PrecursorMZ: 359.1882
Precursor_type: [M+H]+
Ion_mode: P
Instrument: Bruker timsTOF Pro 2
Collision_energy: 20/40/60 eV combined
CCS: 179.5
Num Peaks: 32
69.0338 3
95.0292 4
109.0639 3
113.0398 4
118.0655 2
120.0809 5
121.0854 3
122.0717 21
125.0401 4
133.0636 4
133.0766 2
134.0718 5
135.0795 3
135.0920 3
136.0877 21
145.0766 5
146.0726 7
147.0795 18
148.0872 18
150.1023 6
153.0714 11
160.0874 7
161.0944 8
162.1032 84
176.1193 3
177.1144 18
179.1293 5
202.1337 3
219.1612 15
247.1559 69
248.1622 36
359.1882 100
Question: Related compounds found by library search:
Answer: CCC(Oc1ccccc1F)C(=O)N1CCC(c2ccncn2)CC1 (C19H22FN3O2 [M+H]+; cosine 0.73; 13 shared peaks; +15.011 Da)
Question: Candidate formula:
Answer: C19H23FN4O2
Question: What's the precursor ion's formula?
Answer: C19H24FN4O2+
Question: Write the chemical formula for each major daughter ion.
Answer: 248.1622 C15H22NO2+, 247.1559 C13H19N4O+, 148.0872 C8H10N3+, 147.0795 C10H11O+, 122.0717 C6H8N3+
Question: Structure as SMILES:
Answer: CC(C)(Oc1ccc(F)cc1)C(=O)N1CCCC(c2ccnc(N)n2)C1
Question: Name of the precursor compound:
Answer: 1-[3-(2-aminopyrimidin-4-yl)piperidin-1-yl]-2-(4-fluorophenoxy)-2-methylpropan-1-one
